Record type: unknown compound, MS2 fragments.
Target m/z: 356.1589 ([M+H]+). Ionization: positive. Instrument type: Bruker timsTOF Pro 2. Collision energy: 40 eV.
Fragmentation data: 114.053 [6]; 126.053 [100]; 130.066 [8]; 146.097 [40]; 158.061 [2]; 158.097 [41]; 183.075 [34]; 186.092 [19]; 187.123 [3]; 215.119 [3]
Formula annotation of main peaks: 183.075 C6H10F3N2O+; 126.053 C4H7F3N+; 114.053 C3H7F3N+
Predicted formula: C17H20F3N3O2
Structure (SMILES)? C(=O)(CN1CC(=O)Nc2cccc3c2C1CCC3)N(C)CC(F)(F)F
